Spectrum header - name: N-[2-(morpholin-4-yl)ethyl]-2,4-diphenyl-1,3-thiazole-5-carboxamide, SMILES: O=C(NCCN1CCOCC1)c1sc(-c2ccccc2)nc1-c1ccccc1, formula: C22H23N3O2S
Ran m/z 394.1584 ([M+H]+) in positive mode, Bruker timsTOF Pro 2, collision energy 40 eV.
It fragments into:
307.091 : 100 C18H15N2OS+
264.050 : 93 C16H10NOS+
263.065 : 37 C16H11N2S+
133.012 : 25
236.054 : 15 C15H10NS+
114.092 : 2 C6H12NO+
